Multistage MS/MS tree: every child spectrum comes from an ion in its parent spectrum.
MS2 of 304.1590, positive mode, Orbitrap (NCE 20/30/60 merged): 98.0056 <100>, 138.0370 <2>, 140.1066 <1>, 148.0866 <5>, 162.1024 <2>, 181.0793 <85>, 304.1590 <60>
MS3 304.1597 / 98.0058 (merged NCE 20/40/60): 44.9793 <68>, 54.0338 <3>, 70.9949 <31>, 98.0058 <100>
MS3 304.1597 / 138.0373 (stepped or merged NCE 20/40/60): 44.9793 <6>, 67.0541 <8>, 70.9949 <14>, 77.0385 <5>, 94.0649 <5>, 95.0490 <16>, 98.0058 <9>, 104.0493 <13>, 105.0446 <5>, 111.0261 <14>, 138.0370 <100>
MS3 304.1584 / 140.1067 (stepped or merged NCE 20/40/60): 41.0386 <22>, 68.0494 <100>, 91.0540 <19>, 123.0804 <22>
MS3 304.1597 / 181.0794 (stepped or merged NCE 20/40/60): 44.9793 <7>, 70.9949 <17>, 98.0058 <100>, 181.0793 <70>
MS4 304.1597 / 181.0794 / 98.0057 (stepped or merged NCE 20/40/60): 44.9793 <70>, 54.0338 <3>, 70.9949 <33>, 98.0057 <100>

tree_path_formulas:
C15H22N5S+, minus C11H18N4 gives C4H4NS+
C15H22N5S+, minus C8H14N4 gives C7H8NS+
C15H22N5S+, minus C6H9N3 gives C9H13N2S+, minus C5H9N gives C4H4NS+
adduct: [M+H]+
formula: C15H21N5S
smiles: Cc1cnc(N(C)C2CCCN(Cc3cncs3)C2)nc1
name: N,5-dimethyl-N-{1-[(1,3-thiazol-5-yl)methyl]piperidin-3-yl}pyrimidin-2-amine
